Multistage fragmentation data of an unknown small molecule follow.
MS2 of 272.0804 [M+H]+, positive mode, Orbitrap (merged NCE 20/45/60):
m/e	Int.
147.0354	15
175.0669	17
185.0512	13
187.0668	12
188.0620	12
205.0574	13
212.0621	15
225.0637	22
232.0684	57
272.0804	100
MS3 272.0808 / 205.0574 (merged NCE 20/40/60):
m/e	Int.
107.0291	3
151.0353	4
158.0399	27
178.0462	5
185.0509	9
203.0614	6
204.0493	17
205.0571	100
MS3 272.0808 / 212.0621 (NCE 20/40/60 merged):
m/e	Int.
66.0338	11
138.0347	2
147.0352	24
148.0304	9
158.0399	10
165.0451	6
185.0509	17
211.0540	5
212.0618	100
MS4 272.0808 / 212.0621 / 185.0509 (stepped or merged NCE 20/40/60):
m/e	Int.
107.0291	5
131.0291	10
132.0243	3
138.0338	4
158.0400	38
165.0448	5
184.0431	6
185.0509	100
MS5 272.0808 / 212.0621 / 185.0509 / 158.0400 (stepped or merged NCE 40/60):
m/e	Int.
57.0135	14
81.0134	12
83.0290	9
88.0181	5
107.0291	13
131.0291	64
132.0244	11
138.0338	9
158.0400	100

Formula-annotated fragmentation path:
C12H10F4N3+, minus F3H3 gives C12H7FN3+, minus CHN gives C11H6FN2+, minus CHN gives C10H5FN+
Best-fit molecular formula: C12H9F4N3. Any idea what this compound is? 6-fluoro-N-[(1R,2R)-2-(trifluoromethyl)cyclopropyl]quinazolin-4-amine. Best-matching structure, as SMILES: Fc1ccc2ncnc(NC3CC3C(F)(F)F)c2c1.
